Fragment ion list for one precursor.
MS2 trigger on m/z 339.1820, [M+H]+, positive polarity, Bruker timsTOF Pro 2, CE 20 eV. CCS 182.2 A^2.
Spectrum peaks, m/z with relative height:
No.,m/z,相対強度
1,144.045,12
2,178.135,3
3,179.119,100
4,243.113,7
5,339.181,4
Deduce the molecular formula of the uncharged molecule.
C19H22N4O2
Structural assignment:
CCn1cc(C2OCCCC2NC(=O)c2cccc3cc[nH]c23)cn1
Any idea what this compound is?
N-[(2R,3S)-2-(1-ethyl-1H-pyrazol-4-yl)oxan-3-yl]-1H-indole-7-carboxamide
